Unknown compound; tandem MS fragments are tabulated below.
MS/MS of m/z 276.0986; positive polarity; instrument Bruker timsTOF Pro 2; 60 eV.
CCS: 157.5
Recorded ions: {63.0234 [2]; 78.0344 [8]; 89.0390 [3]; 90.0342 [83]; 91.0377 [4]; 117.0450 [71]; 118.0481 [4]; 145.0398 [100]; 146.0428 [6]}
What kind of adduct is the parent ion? [M+H]+
Give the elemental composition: C13H13N3O4
Identify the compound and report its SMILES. O=C(O)C1CN(C(=O)c2cnn3ccccc23)CCO1
